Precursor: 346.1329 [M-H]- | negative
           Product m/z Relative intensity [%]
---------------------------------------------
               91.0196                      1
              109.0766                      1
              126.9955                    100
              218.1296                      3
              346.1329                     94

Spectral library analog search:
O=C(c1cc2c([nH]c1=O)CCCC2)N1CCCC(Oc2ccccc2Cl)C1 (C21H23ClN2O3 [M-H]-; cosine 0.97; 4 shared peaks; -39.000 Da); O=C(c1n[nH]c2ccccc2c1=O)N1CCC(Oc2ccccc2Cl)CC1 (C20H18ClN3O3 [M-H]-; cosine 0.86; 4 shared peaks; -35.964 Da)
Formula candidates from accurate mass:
C18H22ClN3O2 (+0.4 ppm), C8H20ClF2N9O2 (+1.5 ppm), C13H19F6N3O (-8.8 ppm); 63 CHNOPSFCl formulas within 10 ppm
Chemical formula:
C18H22ClN3O2
Precursor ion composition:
C18H21ClN3O2-
Exercise: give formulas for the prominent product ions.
218.1296 C12H16N3O-; 126.9955 C6H4ClO-
rdbe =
9
What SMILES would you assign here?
C(=O)(Cc1c(C)n[nH]c1C)N1CCCC(Oc2ccccc2Cl)C1
What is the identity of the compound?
1-[3-(2-chlorophenoxy)piperidin-1-yl]-2-(3,5-dimethyl-1H-pyrazol-4-yl)ethan-1-one
Instrument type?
Bruker timsTOF Pro 2
Which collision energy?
stepped 20/40/60 eV
CCS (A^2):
178.6
